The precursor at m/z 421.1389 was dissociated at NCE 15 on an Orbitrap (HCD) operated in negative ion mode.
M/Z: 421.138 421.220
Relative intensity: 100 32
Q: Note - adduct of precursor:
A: [M+Cl]-
Q: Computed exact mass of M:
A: 386.1703
Q: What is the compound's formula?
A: C18H22N6O4
